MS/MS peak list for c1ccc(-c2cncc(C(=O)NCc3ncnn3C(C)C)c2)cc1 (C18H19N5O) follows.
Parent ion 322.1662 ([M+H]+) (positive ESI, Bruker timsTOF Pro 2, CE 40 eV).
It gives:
211.0872:7[C13H11N2O+] 182.0604:46[C12H8NO+] 154.0655:100[C11H8N+] 128.0519:4 127.0547:12 82.0405:4[C3H4N3+]
CCS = 187.9
